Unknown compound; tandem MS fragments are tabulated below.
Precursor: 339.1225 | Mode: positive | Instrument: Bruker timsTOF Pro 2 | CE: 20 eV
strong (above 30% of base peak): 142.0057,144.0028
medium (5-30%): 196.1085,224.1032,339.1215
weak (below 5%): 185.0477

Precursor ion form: [M+H]+
Proposed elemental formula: C15H19ClN4O3
Compound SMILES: c1c(Cl)cn(C)c1C(=O)N1CCOC(c2nnc(C(C)C)o2)C1
